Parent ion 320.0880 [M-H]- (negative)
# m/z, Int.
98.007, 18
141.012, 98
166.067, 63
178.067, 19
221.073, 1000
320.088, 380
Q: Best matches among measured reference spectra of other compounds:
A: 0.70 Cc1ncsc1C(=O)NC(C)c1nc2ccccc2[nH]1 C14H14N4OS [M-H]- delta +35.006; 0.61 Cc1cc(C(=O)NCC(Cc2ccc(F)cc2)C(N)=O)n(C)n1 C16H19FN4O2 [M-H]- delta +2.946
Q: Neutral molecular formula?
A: C15H16FN3O2S
Q: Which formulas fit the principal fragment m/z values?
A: 221.073 C11H10FN2O2-, 166.067 C9H9FNO-, 141.012 C5H5N2OS-
Q: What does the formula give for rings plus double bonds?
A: 9
Q: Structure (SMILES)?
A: Cc1ncsc1C(=O)NCC(Cc1ccc(F)cc1)C(N)=O
Q: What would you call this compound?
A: 2-[(4-fluorophenyl)methyl]-3-[(4-methyl-1,3-thiazol-5-yl)formamido]propanamide
Q: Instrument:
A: Bruker timsTOF Pro 2
Q: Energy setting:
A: 20 eV
Q: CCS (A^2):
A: 173.1
